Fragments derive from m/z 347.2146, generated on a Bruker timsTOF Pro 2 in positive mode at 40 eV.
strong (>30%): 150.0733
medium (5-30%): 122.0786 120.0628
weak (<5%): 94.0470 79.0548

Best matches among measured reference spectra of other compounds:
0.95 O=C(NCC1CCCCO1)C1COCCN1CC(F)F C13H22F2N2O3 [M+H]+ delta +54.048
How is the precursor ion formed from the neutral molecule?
[M+H]+
What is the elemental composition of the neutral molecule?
C17H28F2N2O3
Precursor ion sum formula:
C17H29F2N2O3+
Give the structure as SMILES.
CCOC1CC(NC(=O)C2COCCN2CC(F)F)C12CCCC2
